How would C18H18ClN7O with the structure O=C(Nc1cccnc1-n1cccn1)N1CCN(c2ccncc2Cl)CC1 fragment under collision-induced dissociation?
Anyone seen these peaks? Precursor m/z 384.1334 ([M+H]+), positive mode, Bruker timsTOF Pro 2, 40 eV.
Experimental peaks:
# m/z|intensità|assegnazione
104.0499|0.03|C7H6N+
117.0577|0.02|C8H7N+
131.0606|0.06|C8H7N2+
155.0373|0.09|C7H8ClN2+
160.0510|0.02|C8H6N3O+
187.0618|1.00|C9H7N4O+
198.0797|0.33|C9H13ClN3+
224.0587|0.03|C10H11ClN3O+
